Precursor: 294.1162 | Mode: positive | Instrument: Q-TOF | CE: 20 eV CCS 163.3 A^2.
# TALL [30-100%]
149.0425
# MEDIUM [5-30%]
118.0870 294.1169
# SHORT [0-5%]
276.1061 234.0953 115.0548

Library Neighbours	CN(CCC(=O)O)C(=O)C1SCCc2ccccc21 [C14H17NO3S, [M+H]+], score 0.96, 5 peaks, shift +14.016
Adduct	[M+H]+
Formula	C15H19NO3S
Neutral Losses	H2O (water) to 276.1061
Name	3-[1-(3,4-dihydro-1H-2-benzothiopyran-1-yl)-N-ethylformamido]propanoic acid
Smiles	CCN(CCC(=O)O)C(=O)C1SCCc2ccccc21
